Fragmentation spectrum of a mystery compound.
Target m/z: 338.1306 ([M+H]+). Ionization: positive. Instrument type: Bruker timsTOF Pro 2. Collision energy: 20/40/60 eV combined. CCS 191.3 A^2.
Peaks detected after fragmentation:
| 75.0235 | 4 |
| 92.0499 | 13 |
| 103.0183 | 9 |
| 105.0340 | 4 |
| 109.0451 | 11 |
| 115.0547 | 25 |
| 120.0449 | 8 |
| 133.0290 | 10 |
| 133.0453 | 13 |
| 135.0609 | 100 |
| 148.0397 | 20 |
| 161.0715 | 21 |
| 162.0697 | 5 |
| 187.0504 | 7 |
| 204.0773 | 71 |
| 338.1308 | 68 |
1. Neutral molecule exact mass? 337.1227
2. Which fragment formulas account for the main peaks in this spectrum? 204.0773 C10H10N3O2+, 135.0609 C9H8F+, 115.0547 C9H7+
3. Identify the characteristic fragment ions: 109.0451 = fluorobenzyl; 105.0340 = benzoyl
4. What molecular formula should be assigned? C19H16FN3O2
5. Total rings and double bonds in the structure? 13
6. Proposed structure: Cc1nnc(-c2cccc(C(=O)NC3CCc4ccc(F)cc43)c2)o1
7. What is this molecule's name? N-(6-fluoro-2,3-dihydro-1H-inden-1-yl)-3-(5-methyl-1,3,4-oxadiazol-2-yl)benzamide
